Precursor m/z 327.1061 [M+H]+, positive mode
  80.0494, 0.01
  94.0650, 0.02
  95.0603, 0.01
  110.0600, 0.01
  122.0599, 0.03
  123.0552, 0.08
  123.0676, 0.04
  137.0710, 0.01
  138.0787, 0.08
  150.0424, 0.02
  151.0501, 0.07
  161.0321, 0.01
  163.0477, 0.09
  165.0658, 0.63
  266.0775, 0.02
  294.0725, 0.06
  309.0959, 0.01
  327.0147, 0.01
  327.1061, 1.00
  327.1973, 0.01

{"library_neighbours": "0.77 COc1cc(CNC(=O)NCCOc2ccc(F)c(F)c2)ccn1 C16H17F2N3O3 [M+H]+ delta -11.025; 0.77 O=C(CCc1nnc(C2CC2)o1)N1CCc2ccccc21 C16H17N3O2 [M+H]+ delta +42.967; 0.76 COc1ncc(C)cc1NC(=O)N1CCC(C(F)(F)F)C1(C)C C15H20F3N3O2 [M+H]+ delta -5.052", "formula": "C14H13F3N4O2", "groups": "amide; methoxy; pyridine; pyrimidine; trifluoromethyl", "smiles": "COc1cc(CNC(=O)c2cc(C(F)(F)F)nc(C)n2)ccn1", "name": "N-[(2-Methoxypyridin-4-yl)methyl]-2-methyl-6-(trifluoromethyl)pyrimidine-4-carboxamide", "instrument": "Orbitrap ID-X", "collision_energy": "NCE 20/45/60 merged"}
